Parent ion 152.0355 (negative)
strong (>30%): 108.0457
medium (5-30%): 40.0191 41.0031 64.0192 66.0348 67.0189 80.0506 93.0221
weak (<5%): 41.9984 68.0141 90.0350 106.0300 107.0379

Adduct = [M-H]-
Candidate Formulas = C7H7NO3 (+1.2 ppm), C5H9F2NS (+2.6 ppm)
Formula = C7H7NO3
Fragments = 108.0457 C6H6NO-, 93.0221 C5H3NO-, 66.0348 C4H4N-
Smiles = Cc1cc(C(=O)O)[nH]c(=O)c1
Instrument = Orbitrap ID-X
Collision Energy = 60% (normalized)
